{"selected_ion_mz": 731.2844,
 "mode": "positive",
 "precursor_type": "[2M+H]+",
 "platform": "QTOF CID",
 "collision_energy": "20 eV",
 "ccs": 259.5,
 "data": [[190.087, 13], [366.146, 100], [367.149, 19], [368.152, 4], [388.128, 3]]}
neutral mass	365.1376
formula	C20H19N3O4
smiles	COc1ccccc1-c1noc(C2OCC(=O)N(C)C2c2ccccc2)n1
